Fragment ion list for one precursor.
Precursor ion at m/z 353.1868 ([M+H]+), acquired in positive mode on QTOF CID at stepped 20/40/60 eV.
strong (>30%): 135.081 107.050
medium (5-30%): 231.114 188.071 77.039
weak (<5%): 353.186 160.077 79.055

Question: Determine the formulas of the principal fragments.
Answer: 231.114 C13H15N2O2+; 188.071 C11H10NO2+; 135.081 C9H11O+; 107.050 C7H7O+; 77.039 C6H5+
Question: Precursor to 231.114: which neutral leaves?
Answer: C8H10O
Question: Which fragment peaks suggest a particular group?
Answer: 107.050 = hydroxybenzyl, 77.039 = phenyl
Question: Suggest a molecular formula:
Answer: C21H24N2O3
Question: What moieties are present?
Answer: amide; lactam; benzene ring
Question: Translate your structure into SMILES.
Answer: c1(N2CCCC2=O)cccc(C(=O)N(C)Cc2ccc(OCC)cc2)c1
